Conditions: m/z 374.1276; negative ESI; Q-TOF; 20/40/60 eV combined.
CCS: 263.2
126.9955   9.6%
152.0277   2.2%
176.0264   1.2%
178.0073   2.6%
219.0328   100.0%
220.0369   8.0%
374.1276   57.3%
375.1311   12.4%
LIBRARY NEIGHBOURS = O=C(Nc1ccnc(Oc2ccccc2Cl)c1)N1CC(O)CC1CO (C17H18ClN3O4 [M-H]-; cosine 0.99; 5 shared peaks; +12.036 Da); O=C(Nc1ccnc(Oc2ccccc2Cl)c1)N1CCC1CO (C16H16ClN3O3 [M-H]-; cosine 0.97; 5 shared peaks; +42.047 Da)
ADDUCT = [M-H]-
FORMULA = C19H22ClN3O3
SMILES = CCC1(CO)CCCN1C(=O)Nc1ccnc(Oc2ccccc2Cl)c1
NAME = N-[2-(2-chlorophenoxy)pyridin-4-yl]-2-ethyl-2-(hydroxymethyl)pyrrolidine-1-carboxamide
